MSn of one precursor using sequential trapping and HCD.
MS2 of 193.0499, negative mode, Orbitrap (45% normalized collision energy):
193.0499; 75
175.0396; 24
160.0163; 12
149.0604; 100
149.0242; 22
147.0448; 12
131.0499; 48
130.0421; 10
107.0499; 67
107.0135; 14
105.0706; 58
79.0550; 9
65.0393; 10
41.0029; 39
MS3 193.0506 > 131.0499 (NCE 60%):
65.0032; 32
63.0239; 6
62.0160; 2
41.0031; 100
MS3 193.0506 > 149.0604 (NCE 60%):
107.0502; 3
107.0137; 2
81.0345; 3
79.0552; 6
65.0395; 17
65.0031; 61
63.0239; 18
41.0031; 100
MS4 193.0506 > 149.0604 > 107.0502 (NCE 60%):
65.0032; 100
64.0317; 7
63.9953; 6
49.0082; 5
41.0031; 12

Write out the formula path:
C10H9O4- -(CH2O3)-> C9H7O-
C10H9O4- -(CO2)-> C9H9O2- -(C2H2O)-> C7H7O-
1. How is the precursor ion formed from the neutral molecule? [M-H]-
2. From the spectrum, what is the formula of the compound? C10H10O4
3. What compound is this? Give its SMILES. CC1Cc2cc(O)cc(O)c2C(=O)O1
4. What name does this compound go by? 6-Hydroxymellein
5. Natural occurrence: Lachnum papyraceum, Aspergillus terreus
